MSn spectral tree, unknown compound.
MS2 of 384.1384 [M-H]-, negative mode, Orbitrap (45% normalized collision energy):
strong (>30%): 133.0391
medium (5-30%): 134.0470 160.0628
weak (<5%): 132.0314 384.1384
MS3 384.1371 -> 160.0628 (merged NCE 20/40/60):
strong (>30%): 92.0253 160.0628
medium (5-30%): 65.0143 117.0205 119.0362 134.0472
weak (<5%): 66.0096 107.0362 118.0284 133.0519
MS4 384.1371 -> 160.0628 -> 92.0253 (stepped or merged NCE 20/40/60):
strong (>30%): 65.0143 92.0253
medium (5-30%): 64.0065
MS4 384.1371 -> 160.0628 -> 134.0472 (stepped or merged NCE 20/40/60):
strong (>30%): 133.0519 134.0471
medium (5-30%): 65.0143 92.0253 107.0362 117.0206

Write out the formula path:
C21H15FN7- -(C14H9FN2)-> C7H6N5- -(C2H2)-> C5H4N5-
Question: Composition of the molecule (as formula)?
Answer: C21H16FN7
Question: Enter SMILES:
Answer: CC(Nc1ncnc2nc[nH]c12)c1cc2ccc(F)cc2nc1-c1ccccn1
